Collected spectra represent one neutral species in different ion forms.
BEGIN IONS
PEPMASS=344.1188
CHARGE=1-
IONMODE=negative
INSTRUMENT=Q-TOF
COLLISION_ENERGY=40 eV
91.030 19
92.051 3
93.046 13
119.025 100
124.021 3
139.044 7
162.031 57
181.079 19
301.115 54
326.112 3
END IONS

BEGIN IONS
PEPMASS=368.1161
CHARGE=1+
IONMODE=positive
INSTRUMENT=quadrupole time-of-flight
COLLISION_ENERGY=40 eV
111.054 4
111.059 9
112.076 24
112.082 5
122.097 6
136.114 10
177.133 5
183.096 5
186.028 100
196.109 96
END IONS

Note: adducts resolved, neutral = 345.1261 from 344.1188 as [M-H]-, 345.1269 from 368.1161 as [M+Na]+.
Question: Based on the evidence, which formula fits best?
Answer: C16H19N5O2S
Question: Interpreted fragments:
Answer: from the [M+Na]+ precursor, 186.028 C7H5N3NaO2+; 183.096 C9H15N2S+; 112.076 C6H10NO+; 111.054 C5H7N2O+
Question: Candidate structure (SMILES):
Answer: NC(=O)c1cccc(NC(=O)N2CCN(Cc3ccsc3)CC2)n1
